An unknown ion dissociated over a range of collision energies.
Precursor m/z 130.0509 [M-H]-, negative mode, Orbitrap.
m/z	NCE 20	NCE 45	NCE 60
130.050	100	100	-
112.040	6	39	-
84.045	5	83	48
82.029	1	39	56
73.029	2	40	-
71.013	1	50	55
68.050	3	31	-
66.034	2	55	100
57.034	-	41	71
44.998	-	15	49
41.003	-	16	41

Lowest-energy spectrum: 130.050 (C5H8NO3-) on top. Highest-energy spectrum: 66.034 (C4H4N-) on top.
Q: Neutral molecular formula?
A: C5H9NO3
Q: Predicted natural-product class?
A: Amino acids and Peptides; Small peptides; Aminoacids
Q: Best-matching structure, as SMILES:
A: O=C(O)C1CC(O)CN1
Q: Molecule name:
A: cis-4-Hydroxy-D-proline
